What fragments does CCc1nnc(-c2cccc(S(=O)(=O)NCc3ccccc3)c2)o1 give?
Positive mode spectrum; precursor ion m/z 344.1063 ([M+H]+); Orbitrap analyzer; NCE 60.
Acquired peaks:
65.038 : 6;
91.054 : 100 "C7H7+";
103.054 : 3;
105.033 : 12;
118.028 : 4;
121.028 : 3;
173.071 : 5 "C10H9N2O+";
174.079 : 5 "C10H10N2O+"
